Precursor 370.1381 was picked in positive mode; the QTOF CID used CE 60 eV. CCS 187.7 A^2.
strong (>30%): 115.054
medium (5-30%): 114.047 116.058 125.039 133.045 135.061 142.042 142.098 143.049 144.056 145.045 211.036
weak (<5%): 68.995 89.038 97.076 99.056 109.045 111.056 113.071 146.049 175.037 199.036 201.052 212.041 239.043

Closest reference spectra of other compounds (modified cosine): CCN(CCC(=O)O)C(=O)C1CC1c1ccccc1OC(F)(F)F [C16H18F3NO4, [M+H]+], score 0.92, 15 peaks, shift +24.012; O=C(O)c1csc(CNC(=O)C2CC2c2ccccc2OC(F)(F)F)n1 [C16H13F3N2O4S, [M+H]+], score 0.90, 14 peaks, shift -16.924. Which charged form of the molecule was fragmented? [M+H]+. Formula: C17H18F3N3O3. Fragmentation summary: 211.036 C11H6F3O+, 201.052 C10H8F3O+, 175.037 C8H6F3O+, 143.049 C10H7O+, 142.098 C6H12N3O+, 125.039 C10H5+, 115.054 C9H7+, 99.056 C4H7N2O+. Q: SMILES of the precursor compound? O=C(C1CC1c1ccc(OC(F)(F)F)cc1)N1CCN2C(=O)NCC2C1. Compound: 7-{2-[4-(trifluoromethoxy)phenyl]cyclopropanecarbonyl}-octahydroimidazo[1,5-a]pyrazin-3-one.
